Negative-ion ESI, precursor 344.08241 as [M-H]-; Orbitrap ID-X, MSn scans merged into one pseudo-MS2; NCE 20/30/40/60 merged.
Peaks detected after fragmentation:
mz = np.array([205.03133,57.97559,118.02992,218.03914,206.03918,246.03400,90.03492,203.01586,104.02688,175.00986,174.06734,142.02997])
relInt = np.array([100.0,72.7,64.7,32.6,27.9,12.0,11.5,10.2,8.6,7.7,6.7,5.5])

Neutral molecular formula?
C15H15N5O3S
Substructure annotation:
amide, phenol, thioether, benzene ring
Inferred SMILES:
C(=O)(CSc1nnc(-c2ccc(O)cc2)n1C)Nc1cc(C)on1
